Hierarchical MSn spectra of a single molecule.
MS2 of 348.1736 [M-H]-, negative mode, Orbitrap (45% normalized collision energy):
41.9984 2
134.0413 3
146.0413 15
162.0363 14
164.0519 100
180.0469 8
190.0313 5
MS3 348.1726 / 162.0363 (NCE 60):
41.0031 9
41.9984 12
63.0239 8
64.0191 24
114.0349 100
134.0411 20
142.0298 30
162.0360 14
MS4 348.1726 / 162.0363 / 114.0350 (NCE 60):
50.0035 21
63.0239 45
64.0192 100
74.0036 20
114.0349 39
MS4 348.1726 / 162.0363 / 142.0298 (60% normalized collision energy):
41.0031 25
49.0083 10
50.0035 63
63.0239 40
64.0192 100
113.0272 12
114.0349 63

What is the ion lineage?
C18H23FN3O3-, minus C9H18N2O2 gives C9H5FNO-, minus CHFO gives C8H4N-
C18H23FN3O3-, minus C9H18N2O2 gives C9H5FNO-, minus FH gives C9H4NO-
1. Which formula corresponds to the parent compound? C18H24FN3O3
2. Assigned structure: CC1(C)CN(CCNC(=O)C2CC(=O)Nc3cc(F)ccc32)CCO1
